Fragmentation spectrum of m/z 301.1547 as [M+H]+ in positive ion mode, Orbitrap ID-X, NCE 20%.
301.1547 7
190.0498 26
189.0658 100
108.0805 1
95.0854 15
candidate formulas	C17H20N2O3 (+0.1 ppm), C12H23F3N2OS (-3.0 ppm), C11H21N6O2P (+3.5 ppm), C12H20F4N2O2 (+4.4 ppm); 15 CHNOPSFCl formulas within 5 ppm
formula	C17H20N2O3
smiles	O=C(NC1CCC(CO)CC1)c1coc(-c2ccccc2)n1
